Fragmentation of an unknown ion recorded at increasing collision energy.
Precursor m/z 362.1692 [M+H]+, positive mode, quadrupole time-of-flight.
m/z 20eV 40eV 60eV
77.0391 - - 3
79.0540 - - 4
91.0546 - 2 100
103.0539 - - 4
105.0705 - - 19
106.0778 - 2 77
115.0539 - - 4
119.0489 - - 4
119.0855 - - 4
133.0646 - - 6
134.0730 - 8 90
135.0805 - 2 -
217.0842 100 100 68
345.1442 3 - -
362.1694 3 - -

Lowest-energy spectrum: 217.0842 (C11H12F3O+) on top. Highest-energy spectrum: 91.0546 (C7H7+) on top.
fragments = 217.0842 C11H12F3O+, 91.0546 C7H7+
formula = C16H22F3N3O3
smiles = Cc1cc(CN(C)C(C)C(=O)NC(N)=O)cc(C)c1OCC(F)(F)F
name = [2-({[3,5-dimethyl-4-(2,2,2-trifluoroethoxy)phenyl]methyl}(methyl)amino)propanoyl]urea
